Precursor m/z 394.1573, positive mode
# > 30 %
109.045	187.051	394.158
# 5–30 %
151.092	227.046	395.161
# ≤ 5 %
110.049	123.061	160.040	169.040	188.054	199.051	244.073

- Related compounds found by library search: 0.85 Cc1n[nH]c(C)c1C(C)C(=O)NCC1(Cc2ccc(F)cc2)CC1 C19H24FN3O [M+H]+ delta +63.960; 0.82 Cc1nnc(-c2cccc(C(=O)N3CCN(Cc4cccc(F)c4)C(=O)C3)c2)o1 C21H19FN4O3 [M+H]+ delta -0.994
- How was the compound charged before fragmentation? [M+H]+
- Candidate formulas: C15H20FN9OS (+1.2 ppm), C22H20FN3O3 (+2.9 ppm), C19H21F6NO (-6.9 ppm); 118 CHNOPSFCl formulas within 10 ppm
- What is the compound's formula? C22H20FN3O3
- Elemental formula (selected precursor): C22H21FN3O3+
- Label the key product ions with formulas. 227.046 C12H7N2O3+; 151.092 C10H12F+; 109.045 C7H6F+
- Compound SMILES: CC(C)C(NC(=O)Cn1cnc2c(oc3ccccc32)c1=O)c1ccc(F)cc1
- MS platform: Bruker timsTOF Pro 2
- Which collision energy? 20/40/60 eV combined
- Collision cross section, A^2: 196.9
